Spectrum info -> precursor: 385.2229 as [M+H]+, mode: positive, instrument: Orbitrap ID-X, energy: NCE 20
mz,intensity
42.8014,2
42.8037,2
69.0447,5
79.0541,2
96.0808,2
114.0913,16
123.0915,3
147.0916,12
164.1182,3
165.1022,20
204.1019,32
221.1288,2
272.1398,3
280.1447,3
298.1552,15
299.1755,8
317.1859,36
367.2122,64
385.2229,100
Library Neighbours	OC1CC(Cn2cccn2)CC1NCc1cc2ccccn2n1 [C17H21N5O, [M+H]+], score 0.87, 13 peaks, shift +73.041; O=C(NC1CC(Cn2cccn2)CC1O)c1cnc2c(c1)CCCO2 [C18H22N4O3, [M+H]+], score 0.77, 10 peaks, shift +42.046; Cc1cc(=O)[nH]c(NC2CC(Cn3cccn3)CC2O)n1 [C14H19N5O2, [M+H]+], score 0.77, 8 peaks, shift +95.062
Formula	C21H28N4O3
Fragments	367.2122 C21H27N4O2+; 317.1859 C18H25N2O3+; 204.1019 C12H14NO2+
Smiles	O=C(c1ccc(CNC2CC(Cn3cccn3)CC2O)cc1)N1CCOCC1
